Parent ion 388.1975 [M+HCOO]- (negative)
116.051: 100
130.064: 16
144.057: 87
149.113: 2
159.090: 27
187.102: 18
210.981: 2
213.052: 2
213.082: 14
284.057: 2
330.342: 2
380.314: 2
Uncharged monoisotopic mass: 343.2008. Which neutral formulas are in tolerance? C18H25N5O2 (-4.5 ppm), C9H27FN9O2P (-4.8 ppm), C13H31ClFN5S (+5.9 ppm); 28 CHNOPSFCl formulas within 10 ppm. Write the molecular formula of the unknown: C18H25N5O2. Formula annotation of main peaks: 144.057 C8H6N3-, 130.064 C9H8N-, 116.051 C8H6N-. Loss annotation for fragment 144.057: C11H20N2O4. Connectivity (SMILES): N(C(=O)NCCC1CCCCO1)C(C)c1ccc(-n2ccnn2)cc1. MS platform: Bruker timsTOF Pro 2. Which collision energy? 40 eV. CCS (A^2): 196.7.
